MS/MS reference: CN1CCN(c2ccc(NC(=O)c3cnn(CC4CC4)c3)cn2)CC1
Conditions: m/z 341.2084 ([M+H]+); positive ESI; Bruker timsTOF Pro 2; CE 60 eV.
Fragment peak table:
(242.1040 21) C12H12N5O+
(230.1045 27) C11H12N5O+
(162.0668 77) C8H8N3O+
(149.0714 23) C8H9N2O+
(137.0711 15) C7H9N2O+
(136.0876 100) C7H10N3+
(135.0795 18)
(119.0614 9) C7H7N2+
(119.0246 19) C6H3N2O+
(108.0685 13) C6H8N2+
(95.0244 88) C4H3N2O+
(93.0451 14) C5H5N2+
Ion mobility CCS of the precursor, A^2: 195.7
